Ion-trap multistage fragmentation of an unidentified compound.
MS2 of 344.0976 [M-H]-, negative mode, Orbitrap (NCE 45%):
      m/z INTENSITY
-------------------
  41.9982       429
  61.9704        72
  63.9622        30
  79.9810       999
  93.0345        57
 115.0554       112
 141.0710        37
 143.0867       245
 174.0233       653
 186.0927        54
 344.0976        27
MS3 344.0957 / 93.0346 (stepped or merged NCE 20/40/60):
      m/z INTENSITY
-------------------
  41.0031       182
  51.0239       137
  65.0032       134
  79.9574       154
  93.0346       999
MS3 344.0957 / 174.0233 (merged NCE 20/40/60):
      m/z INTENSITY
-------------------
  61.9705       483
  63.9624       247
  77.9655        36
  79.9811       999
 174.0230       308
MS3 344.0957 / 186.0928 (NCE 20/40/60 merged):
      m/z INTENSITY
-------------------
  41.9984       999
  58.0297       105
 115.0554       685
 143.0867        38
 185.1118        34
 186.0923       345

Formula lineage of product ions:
C18H18NO4S-, minus C12H13NO3S gives C6H5O-
C18H18NO4S-, minus C12H10O gives C6H8NO3S-
C18H18NO4S-, minus C6H6O3S gives C12H12NO-
1. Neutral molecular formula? C18H19NO4S
2. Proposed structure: c12ccccc1CCC21CC1C(=O)NS(=O)(=O)c1cc(C)oc1C
